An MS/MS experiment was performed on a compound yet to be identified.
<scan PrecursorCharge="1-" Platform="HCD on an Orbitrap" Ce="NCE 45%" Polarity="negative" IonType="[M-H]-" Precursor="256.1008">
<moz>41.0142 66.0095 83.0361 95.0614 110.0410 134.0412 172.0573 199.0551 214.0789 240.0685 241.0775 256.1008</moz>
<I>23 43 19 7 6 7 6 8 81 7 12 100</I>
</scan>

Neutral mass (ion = [M-H]-): 256.1008 + 1.0073 = 257.1081 Da.
For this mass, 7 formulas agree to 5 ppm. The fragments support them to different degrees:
C7H20ClN5OS +1.4 ppm, 63%
C13H12FN5 +1.6 ppm, 100%
C6H20N5O2PS +2.1 ppm, 80%
The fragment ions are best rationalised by C13H12FN5 (delta +1.6 ppm, RDBE 10).
Given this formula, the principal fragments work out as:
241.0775 C12H8FN5-, loss of a methyl radical (CH3)
240.0685 C12H7FN5-, loss of CH4
110.0410 C6H5FN-, loss of C7H6N4
Record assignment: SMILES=c1(CC)cc(Nc2ccc(F)cc2)n2ncnc2n1; formula=C13H12FN5
